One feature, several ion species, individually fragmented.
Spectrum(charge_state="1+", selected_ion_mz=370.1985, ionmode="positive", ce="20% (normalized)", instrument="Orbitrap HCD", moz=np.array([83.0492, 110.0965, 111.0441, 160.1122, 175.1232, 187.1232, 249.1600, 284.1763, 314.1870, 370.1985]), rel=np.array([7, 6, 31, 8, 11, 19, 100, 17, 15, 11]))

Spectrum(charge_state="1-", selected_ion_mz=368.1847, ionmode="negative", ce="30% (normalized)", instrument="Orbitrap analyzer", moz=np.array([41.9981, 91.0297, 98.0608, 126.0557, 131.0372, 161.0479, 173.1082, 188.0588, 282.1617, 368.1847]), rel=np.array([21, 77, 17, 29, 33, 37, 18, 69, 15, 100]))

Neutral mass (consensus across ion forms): 369.1912 from 370.1985 as [M+H]+; 369.1920 from 368.1847 as [M-H]-
- What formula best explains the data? C18H23N7O2
- What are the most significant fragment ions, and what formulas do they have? from the [M-H]- precursor, 173.1082 C11H13N2-; 126.0557 C6H8NO2-; 98.0608 C5H8NO-; 41.9981 CNO-
- Compound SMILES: C(=O)(NCC12CCCC1CN(c1ccc3nnnn3n1)C2)C1=CCOCC1
